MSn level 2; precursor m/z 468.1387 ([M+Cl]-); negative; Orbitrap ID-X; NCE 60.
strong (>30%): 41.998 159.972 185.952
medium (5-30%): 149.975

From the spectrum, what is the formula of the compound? C23H29Cl2N3O. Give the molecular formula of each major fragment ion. 185.952 C7H2Cl2NO-; 159.972 C6H4Cl2N-; 149.975 C7HClNO-; 41.998 CNO-. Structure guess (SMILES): CCCCN1CCC(N(Cc2ccccc2)C(=O)Nc2ccc(Cl)c(Cl)c2)CC1. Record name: NAcM-OPT.
